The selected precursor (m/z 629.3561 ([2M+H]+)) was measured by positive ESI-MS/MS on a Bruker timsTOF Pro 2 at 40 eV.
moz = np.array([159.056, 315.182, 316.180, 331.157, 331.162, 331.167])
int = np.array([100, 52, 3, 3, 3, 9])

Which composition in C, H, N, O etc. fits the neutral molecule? C17H22N4O2. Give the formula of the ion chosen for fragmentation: C34H45N8O4+. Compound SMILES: Cc1c(C(=O)NC2CCN(C(=O)C(C)C)C2)ccc2[nH]ncc12.
